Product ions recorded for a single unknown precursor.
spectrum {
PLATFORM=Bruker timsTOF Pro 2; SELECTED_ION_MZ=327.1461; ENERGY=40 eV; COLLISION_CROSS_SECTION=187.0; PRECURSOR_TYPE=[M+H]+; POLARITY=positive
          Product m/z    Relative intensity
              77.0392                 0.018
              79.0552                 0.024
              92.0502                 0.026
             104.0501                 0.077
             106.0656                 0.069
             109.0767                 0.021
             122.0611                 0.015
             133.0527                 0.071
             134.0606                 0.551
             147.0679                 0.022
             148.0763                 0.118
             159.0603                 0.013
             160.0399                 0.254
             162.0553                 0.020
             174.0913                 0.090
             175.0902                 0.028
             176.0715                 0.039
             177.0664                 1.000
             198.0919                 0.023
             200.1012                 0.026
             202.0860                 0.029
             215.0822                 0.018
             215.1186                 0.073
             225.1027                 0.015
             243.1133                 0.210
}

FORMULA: C17H18N4O3
SMILES: Cc1ccc2oc(C(=O)NC(C)(c3noc(C)n3)C3CC3)cc2n1
